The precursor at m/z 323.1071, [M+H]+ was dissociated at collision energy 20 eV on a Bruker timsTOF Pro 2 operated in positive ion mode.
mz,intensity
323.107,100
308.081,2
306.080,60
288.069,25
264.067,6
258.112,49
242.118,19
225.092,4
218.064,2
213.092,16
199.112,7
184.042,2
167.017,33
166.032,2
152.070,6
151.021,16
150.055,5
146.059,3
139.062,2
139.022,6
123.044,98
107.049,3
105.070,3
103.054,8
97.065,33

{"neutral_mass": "322.0987", "candidate_formulas": "C15H18N2O4S (+3.4 ppm), C10H19ClN6O2S (+6.1 ppm), C12H16F2N2O6 (+6.8 ppm), C16H19FN2S2 (+7.6 ppm); 72 CHNOPSFCl formulas within 10 ppm", "formula": "C15H18N2O4S", "rdbe": "8", "smiles": "Cc1cc(C(=O)NCCc2ccc(S(N)(=O)=O)cc2)c(C)o1"}
